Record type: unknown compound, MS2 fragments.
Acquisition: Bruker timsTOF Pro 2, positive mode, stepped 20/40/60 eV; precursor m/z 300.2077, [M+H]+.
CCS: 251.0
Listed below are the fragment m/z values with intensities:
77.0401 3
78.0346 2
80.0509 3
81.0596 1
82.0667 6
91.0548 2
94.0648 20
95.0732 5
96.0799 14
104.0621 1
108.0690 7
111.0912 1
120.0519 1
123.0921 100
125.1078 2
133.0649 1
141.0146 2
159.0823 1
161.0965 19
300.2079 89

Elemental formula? C18H25N3O. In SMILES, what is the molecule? N(Cc1ccc2c(c1)CC(C)(C)O2)Cc1c(C)nn(C)c1C.
